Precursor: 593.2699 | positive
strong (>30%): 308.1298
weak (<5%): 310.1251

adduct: [2M+Na]+
formula: C14H23NO3S
instrument: Bruker timsTOF Pro 2
collision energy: 20/40/60 eV combined
ccs: 232.4
